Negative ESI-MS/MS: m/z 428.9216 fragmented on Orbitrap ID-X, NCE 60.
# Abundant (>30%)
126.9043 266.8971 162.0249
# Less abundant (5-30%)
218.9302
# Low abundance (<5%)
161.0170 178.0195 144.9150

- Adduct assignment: [M-H]-
- Enter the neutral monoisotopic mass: 429.9307
- Identify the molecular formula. C14H11IN2O2S2
- Determine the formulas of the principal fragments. 266.8971 C6H4IO2S-; 162.0249 C8H6N2S-; 126.9043 I-
- Contained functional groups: sulfonamide; benzene ring; thiazole
- What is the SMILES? Cc1cccc2sc(NS(=O)(=O)c3ccc(I)cc3)nc12
